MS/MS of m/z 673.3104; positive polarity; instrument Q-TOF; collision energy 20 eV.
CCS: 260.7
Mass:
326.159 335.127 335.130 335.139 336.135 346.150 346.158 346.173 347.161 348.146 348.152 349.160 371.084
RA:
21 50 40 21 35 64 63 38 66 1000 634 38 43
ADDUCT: [2M+Na]+
FORMULA: C19H20FN3O
